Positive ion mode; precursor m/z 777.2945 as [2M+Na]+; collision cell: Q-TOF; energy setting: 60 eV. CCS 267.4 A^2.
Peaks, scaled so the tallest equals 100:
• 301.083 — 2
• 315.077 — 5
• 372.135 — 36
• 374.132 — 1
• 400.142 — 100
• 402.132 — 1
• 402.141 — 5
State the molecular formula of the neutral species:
C17H23N5O3S
